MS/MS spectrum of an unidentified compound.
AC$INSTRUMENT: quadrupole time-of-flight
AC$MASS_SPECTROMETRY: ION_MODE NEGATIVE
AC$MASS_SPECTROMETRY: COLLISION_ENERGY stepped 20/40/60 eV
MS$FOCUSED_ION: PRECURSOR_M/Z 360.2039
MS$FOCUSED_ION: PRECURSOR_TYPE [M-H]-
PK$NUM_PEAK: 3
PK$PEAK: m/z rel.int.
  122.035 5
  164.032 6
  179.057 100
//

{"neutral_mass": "361.2114", "precursor_ion": "C18H26N5O3-", "fragments": "179.057 C7H7N4O2-", "formula": "C18H27N5O3", "rdbe": "8", "groups": "amide, imidazole, pyrimidine", "smiles": "Cn1c(=O)c2c(ncn2CCCC(=O)NC2CCCCCC2)n(C)c1=O"}
